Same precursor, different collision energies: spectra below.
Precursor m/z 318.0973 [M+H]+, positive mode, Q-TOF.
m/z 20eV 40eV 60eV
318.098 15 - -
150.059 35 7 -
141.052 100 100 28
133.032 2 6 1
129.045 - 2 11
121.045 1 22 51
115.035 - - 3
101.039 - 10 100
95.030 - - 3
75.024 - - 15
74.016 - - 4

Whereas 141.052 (C8H7F2+) is the most intense fragment under gentle conditions, 101.039 (C8H5+) prevails under harsh ones.
Formula: C14H17F2NO3S
Smiles: CC(C(=O)NC1CCS(=O)(=O)CC1)c1c(F)cccc1F
